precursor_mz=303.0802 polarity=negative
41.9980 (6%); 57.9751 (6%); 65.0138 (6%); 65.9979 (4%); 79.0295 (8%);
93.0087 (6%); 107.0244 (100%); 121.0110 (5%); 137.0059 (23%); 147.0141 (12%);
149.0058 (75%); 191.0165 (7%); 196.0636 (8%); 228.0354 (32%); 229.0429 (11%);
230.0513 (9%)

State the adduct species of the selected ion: [M-H]-. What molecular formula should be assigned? C15H16N2O3S. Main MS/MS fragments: 228.0354 C12H8N2OS-, 149.0058 C8H5OS-, 107.0244 C5H3N2O-. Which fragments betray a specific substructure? 41.9980 = cyanate. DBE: 9. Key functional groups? ester; thioether; benzene ring; pyrimidine. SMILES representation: CCOC(=O)C(Sc1nc(=O)cc(C)[nH]1)c1ccccc1. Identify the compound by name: ETHYL 2-[(4-HYDROXY-6-METHYLPYRIMIDIN-2-YL)SULFANYL]-2-PHENYLACETATE. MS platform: Orbitrap ID-X. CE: 60% (normalized).
